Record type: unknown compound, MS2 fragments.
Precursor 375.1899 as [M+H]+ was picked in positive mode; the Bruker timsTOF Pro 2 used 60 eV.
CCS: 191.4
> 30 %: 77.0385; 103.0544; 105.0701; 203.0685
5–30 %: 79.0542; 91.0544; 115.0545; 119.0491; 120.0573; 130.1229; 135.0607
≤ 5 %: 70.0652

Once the [M+H]+ adduct is accounted for, M = 375.1899 - 1.0073 = 374.1826 Da.
74 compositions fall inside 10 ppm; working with C18H25F3N2O3 (+2.4 ppm; RDBE 6).
Annotated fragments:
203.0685 C10H10F3O+, loss of C8H16N2O2
120.0573 C8H8O+, loss of C10H18F3N2O2
105.0701 C8H9+, loss of C10H17F3N2O3
103.0544 C8H7+, loss of C10H19F3N2O3
91.0544 C7H7+, loss of C11H19F3N2O3; benzyl/tropylium
79.0542 C6H7+, loss of C12H19F3N2O3
77.0385 C6H5+, loss of C12H21F3N2O3; phenyl
Give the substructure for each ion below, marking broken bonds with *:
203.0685 *C(C)c1ccc(OCC(F)(F)F)cc1
120.0573 *Oc1ccc(C(*)C)cc1
105.0701 *c1ccc(C(*)C)cc1
103.0544 *c1ccc(C(*)C)cc1
Hence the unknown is CCC1(C)CN(C(=O)NC(C)c2ccc(OCC(F)(F)F)cc2)CCO1, corresponding to C18H25F3N2O3.
Isomeric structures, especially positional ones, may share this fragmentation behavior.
